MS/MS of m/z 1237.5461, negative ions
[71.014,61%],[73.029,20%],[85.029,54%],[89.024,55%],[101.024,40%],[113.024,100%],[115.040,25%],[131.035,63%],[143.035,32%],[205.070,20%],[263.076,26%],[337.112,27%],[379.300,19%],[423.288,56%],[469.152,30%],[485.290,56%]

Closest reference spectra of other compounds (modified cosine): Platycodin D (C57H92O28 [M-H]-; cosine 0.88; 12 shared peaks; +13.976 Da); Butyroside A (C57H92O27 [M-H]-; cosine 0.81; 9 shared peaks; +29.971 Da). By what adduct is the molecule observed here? [M-H]-. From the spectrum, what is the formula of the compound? C57H90O29. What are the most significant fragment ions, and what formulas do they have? 131.035 C5H7O4-; 113.024 C5H5O3-; 71.014 C3H3O2-. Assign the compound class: Lipids and lipid-like molecules > Prenol lipids > Terpene glycosides. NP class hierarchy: Terpenoids / Triterpenoids. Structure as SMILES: C12=CCC3C4(C)CC(O)C(OC5OC(CO)C(O)C(O)C5O)C(CO)(C(=O)O)C4CCC3(C)C1(C)CC(O)C1(C(=O)OC3OCC(O)C(O)C3OC3OC(C)C(OC4OCC(O)C(OC5OCC(O)(CO)C5O)C4O)C(O)C3O)CCC(C)(C)CC21. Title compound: Platyconic acid A. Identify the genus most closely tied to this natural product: Platycodon. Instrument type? Orbitrap ID-X. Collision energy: merged NCE 20/45/60.
